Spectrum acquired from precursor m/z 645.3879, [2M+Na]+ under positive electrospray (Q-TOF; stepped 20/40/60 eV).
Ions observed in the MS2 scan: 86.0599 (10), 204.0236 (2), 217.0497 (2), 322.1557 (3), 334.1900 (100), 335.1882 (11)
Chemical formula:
C19H25N3O
Substructures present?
amide, benzene ring, piperidine, imidazole
Putative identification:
1-(1-methyl-1H-imidazole-4-carbonyl)-3-(3-phenylpropyl)piperidine
Suggested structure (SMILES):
Cn1cnc(C(=O)N2CCCC(CCCc3ccccc3)C2)c1
